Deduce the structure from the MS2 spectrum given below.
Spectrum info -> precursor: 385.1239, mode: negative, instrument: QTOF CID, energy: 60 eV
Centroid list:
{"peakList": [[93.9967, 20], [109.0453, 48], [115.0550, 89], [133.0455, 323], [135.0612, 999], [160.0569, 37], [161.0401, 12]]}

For [M+HCOO]- the neutral molecule weighs 385.1239 - 44.9982 = 340.1257.
formula_candidates=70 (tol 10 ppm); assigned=C16H21FN2O3S; error=0.0 ppm; rdbe=7
MS2 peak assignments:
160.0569 C10H7FN-, loss of C7H15NO5S
135.0612 C9H8F-, loss of C8H14N2O5S
133.0455 C9H6F-, loss of C8H16N2O5S
115.0550 C9H7-, loss of C8H15FN2O5S
Record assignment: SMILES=CS(=O)(=O)N1CCCC(NC(=O)CC=Cc2cccc(F)c2)C1; formula=C16H21FN2O3S
